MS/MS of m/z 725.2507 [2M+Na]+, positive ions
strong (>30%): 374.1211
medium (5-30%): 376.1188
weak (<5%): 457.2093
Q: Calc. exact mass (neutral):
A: 351.1304
Q: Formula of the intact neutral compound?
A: C18H22FNO3S
Q: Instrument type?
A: Bruker timsTOF Pro 2
Q: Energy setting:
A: 20 eV
Q: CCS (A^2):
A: 262.0
